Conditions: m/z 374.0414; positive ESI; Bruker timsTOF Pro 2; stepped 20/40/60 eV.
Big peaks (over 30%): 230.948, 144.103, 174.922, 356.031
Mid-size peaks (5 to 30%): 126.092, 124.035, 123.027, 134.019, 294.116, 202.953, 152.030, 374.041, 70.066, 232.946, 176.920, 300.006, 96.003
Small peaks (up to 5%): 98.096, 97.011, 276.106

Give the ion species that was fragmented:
[M+H]+
exact_mass_neutral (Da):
373.0347
The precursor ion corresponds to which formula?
C15H21BrNO3S+
Which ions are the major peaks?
356.031 C15H19BrNO2S+; 230.948 C8H8BrOS+; 174.922 C5H4BrS+; 144.103 C7H14NO2+; 126.092 C7H12NO+
Give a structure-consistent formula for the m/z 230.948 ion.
C8H8BrOS+
Neutral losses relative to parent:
H2O (water) to 356.031
Which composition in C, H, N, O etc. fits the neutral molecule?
C15H20BrNO3S
Equivalents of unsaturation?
6
Anyone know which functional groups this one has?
carboxylic acid, amide, thiophene, aryl bromide
Annotation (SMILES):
CC(CN(C(=O)CCCc1ccc(Br)s1)C1CC1)C(=O)O
